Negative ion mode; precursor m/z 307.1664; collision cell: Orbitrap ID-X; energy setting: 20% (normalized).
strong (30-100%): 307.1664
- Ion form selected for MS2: [M-H]-
- Candidate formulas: C16H24N2O4 (+0.2 ppm), C16H30ClFS (-1.3 ppm), C17H20N6 (-4.1 ppm), C17H25FN2S (+4.6 ppm); 11 CHNOPSFCl formulas within 5 ppm
- Predicted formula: C16H24N2O4
